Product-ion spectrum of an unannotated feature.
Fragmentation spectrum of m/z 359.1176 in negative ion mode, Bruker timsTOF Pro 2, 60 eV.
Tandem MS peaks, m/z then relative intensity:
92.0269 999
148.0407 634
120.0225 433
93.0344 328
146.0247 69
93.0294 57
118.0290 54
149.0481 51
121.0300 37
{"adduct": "[M-H]-", "formula": "C19H21ClN2O3", "smiles": "CCOc1ccc(C(=O)NCC(=O)NC(C)c2cccc(Cl)c2)cc1"}
